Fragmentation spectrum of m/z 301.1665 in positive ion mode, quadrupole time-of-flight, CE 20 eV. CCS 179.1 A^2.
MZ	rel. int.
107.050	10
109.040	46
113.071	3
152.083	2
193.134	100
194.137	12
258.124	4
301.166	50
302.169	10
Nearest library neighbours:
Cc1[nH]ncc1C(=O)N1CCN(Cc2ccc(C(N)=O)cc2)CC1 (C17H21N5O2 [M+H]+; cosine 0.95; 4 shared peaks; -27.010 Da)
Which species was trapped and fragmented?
[M+H]+
Enter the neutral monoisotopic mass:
300.1586
Assigned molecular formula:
C16H20N4O2
Which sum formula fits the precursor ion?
C16H21N4O2+
What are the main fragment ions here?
258.124 C14H16N3O2+; 193.134 C11H17N2O+; 109.040 C5H5N2O+; 107.050 C7H7O+
What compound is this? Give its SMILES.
Cc1[nH]ncc1C(=O)N1CCN(Cc2cccc(O)c2)CC1
